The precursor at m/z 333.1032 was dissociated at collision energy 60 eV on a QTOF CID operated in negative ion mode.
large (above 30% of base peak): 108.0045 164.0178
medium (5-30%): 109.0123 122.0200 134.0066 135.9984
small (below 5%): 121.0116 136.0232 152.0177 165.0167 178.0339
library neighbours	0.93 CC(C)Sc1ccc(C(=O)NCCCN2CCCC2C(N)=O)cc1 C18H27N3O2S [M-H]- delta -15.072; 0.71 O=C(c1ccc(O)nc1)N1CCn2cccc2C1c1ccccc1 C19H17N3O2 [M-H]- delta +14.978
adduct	[M-H]-
neutral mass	334.1100
candidate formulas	C15H18N4O3S (+1.5 ppm), C10H25Cl2N4O2P (+3.8 ppm), C11H18N4O8 (-5.9 ppm), C9H18ClF3N6O2 (-8.1 ppm); 77 CHNOPSFCl formulas within 10 ppm
formula	C15H18N4O3S
fragments	164.0178 C8H6NOS-; 134.0066 C7H4NS-; 122.0200 C7H6S-; 109.0123 C6H5S-; 108.0045 C6H4S-
smiles	CC(=O)NCCNC(=O)c1ccc(SCc2nc(C)no2)cc1
